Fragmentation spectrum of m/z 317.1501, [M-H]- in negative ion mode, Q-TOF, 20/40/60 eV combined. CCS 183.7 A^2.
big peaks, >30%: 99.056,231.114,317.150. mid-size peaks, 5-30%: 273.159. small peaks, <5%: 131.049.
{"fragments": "273.159 C16H21N2O2-; 231.114 C13H15N2O2-; 99.056 C4H7N2O-", "formula": "C17H22N2O4", "smiles": "CC(C)N1CCC(NC(=O)CCc2ccc(C(=O)O)cc2)C1=O"}
